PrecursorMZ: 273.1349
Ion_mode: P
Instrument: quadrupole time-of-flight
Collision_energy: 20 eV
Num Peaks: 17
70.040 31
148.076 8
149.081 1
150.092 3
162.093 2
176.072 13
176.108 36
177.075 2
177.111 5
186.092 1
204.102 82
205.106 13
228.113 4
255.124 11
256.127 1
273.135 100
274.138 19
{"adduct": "[M+H]+", "formula": "C14H16N4O2", "smiles": "CC(C(=O)N1CCCc2cccc(O)c21)n1cncn1"}
